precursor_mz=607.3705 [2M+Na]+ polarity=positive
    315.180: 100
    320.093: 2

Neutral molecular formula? C15H24N4O2. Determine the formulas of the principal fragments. 315.180 C15H24N4NaO2+. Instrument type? Bruker timsTOF Pro 2. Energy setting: stepped 20/40/60 eV. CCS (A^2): 238.5.
